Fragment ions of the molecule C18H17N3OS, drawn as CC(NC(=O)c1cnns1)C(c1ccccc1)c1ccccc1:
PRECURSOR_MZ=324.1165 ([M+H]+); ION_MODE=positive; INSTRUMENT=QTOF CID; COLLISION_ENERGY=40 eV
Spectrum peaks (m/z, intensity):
87.001,1.00 "C2H3N2S+"
91.054,0.09 "C7H7+"
117.070,0.05 "C9H9+"
